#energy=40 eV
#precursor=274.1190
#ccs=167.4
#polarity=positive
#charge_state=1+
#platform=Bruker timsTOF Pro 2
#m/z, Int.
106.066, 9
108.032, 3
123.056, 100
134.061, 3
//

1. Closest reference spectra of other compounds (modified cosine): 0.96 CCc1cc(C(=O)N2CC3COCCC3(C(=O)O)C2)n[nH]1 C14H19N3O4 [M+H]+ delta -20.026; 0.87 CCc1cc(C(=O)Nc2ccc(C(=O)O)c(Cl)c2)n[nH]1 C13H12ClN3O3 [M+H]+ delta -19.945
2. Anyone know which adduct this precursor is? [M+H]+
3. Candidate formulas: C14H15N3O3 (+1.4 ppm), C7H21ClN5O2P (-1.5 ppm), C14H18ClF2N (+7.8 ppm), C14H15F4N (-8.6 ppm); 24 CHNOPSFCl formulas within 10 ppm
4. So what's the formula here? C14H15N3O3
5. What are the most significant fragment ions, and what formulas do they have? 134.061 C8H8NO+; 123.056 C6H7N2O+; 106.066 C7H8N+
6. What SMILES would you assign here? CCc1cc(C(=O)Nc2ccc(C)c(C(=O)O)c2)n[nH]1
